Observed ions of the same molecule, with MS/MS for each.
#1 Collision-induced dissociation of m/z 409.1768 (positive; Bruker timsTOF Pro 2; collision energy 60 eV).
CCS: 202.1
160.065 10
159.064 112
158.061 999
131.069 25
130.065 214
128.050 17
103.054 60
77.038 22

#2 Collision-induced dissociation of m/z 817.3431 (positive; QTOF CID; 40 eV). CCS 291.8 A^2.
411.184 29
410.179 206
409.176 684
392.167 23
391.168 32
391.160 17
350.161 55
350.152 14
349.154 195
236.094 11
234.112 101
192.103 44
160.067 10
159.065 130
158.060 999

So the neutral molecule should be 408.1695 from 409.1768 as [M+H]+; 408.1679 from 817.3431 as [2M+H]+.
What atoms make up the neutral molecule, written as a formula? C23H24N2O5
Assign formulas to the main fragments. from the [M+H]+ precursor, 158.061 C10H8NO+, 130.065 C9H8N+, 103.054 C8H7+
Report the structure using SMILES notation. COc1cc2c(cc1OC)C(CC(=O)O)N(C(=O)c1cn(C)c3ccccc13)CC2
